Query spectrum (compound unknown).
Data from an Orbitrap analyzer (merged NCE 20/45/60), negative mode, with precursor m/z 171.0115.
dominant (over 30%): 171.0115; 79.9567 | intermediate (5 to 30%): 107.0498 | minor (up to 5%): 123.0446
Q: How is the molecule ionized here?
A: [M-H]-
Q: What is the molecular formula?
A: C7H8O3S
Q: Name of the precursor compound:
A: P-toluenesulfonic acid
Q: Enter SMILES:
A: Cc1ccc(S(=O)(=O)O)cc1
